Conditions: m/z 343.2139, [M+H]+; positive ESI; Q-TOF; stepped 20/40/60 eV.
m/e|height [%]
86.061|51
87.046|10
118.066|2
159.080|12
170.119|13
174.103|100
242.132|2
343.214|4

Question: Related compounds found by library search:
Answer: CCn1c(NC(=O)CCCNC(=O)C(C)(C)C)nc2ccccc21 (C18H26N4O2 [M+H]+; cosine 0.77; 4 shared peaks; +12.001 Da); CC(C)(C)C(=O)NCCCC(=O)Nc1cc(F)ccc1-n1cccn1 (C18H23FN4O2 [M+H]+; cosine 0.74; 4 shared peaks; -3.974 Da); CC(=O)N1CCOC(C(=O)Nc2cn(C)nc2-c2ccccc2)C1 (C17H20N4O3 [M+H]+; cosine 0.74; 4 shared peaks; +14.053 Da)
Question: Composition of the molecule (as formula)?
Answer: C19H26N4O2
Question: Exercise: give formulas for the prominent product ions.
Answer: 174.103 C10H12N3+; 170.119 C9H16NO2+; 86.061 C4H8NO+
Question: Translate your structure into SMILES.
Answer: CN(C(=O)CCCNC(=O)C(C)(C)C)c1cc(-c2ccccc2)[nH]n1
Question: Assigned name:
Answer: 4-(2,2-dimethylpropanamido)-N-methyl-N-(5-phenyl-1H-pyrazol-3-yl)butanamide
